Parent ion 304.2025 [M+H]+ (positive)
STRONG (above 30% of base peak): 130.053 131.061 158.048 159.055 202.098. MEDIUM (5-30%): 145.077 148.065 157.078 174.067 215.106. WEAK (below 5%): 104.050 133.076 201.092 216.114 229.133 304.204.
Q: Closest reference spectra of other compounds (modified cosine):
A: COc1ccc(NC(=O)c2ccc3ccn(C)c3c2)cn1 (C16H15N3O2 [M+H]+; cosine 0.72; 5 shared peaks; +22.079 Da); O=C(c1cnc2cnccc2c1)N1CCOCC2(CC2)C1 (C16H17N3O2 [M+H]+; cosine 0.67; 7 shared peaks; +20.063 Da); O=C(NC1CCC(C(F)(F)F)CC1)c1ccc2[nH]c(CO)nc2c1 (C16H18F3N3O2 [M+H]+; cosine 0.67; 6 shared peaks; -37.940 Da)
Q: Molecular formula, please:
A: C17H25N3O2
Q: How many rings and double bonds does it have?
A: 7
Q: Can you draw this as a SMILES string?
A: N(CC)(CC(CC)CC)C(=O)c1ccc2[nH]c(CO)nc2c1
Q: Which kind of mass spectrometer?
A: Bruker timsTOF Pro 2
Q: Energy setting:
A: 40 eV
Q: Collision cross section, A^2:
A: 186.2
